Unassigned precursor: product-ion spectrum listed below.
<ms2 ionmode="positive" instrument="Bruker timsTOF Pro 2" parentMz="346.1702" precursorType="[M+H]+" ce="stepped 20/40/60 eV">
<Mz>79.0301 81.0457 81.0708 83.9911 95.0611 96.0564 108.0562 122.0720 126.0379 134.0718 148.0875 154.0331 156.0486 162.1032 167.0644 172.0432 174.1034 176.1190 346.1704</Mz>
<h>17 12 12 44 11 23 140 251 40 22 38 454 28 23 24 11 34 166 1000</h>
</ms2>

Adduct [M+H]+ -> M = 346.1702 - 1.0073 = 345.1629 Da
formula_candidates=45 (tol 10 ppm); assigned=C17H23N5OS; error=+1.7 ppm; rdbe=9
How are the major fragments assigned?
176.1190 C10H14N3+, loss of C7H10N2OS
154.0331 C7H8NOS+, loss of C10H16N4
148.0875 C8H10N3+, loss of C9H14N2OS
126.0379 C6H8NS+, loss of C11H16N4O
122.0720 C6H8N3+, loss of C11H16N2OS
108.0562 C5H6N3+, loss of C12H18N2OS
83.9911 C3H2NS+, loss of C14H22N4O
Fragment-to-structure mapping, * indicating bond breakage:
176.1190 *CC1CCCN(c2ncccn2)C1
154.0331 *C(=O)c1csc(C(C)C)n1
148.0875 *CCCN(C*)c1ncccn1
126.0379 *c1csc(C(C)C)n1
Spectrum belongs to 2-(propan-2-yl)-N-{[1-(pyrimidin-2-yl)piperidin-3-yl]methyl}-1,3-thiazole-4-carboxamide (C17H23N5OS); structure given as CC(C)c1nc(C(=O)NCC2CCCN(c3ncccn3)C2)cs1.
